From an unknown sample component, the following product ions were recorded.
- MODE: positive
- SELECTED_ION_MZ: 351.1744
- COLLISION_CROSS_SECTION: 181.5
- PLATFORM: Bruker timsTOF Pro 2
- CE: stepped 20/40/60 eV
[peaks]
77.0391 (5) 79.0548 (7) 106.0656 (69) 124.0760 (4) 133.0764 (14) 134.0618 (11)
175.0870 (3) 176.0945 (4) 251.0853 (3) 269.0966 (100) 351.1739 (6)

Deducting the [M+H]+ adduct from the precursor gives 351.1744 - 1.0073 = 350.1671 Da.
Got 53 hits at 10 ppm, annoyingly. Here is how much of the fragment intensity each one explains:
C18H24ClFN4 -0.7 ppm, 99%
C16H20F2N6O +1.3 ppm, 100%
C18H26N2O3S +2.0 ppm, 100%
C12H27N6O2PS +5.0 ppm, 97%
Tie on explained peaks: C18H26N2O3S vs C16H20F2N6O. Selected C18H26N2O3S at +2.0 ppm, RDBE 7.
Explaining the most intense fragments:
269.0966 C12H17N2O3S+, loss of C6H10
251.0853 C12H15N2O2S+, loss of C6H12O
176.0945 C10H12N2O+, loss of C8H15O2S
134.0618 C5H12NOS+, loss of C13H15NO2
133.0764 C8H9N2+, loss of C10H18O3S
124.0760 C7H10NO+, loss of C11H17NO2S
106.0656 C7H8N+, loss of C11H19NO3S
79.0548 C6H7+, loss of C12H20N2O3S
77.0391 C6H5+, loss of C12H22N2O3S
Solution: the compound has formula C18H26N2O3S and SMILES CCc1ccnc(C(=O)N(C2CCCCC2)C2CCS(=O)(=O)C2)c1.
